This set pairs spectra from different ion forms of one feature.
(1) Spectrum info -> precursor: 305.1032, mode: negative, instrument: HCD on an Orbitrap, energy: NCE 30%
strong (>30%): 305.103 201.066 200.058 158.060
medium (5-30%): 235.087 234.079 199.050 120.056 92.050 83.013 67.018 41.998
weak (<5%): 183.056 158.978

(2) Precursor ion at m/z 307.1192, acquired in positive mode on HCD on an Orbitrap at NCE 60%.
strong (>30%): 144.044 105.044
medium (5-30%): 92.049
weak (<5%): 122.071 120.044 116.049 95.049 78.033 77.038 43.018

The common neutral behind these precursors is 306.1105 from 305.1032 as [M-H]-, 306.1119 from 307.1192 as [M+H]+.
formula: C17H14N4O2
fragments: from the [M-H]- precursor, 201.066 C11H9N2O2-; 200.058 C11H8N2O2-; 158.060 C10H8NO-; 120.056 C6H6N3-; 41.998 CNO-
smiles: c1cccc(-c2noc(C)c2C(=O)NN=Cc2ccncc2)c1
